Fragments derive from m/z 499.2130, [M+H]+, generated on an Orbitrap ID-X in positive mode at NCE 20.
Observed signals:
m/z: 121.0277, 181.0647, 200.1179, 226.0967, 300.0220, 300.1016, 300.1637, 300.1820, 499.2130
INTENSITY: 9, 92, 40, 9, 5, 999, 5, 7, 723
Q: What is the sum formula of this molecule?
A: C32H26N4O2
Q: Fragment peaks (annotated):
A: 300.1016 C20H14NO2+, 200.1179 C12H14N3+, 181.0647 C13H9O+
Q: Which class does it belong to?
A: Benzenoids > Benzene and substituted derivatives > Anilides
Q: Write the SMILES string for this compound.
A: Cc1nc2c([nH]1)CCN(C(=O)c1ccc(NC(=O)c3ccccc3-c3ccccc3)cc1)c1ccccc1-2
Q: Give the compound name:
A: Conivaptan
